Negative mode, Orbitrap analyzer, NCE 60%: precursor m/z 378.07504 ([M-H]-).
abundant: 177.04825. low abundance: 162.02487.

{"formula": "C17H18FN3O2S2", "smiles": "Cc1nn(CCNS(=O)(=O)c2ccccc2F)c(C)c1-c1cccs1"}
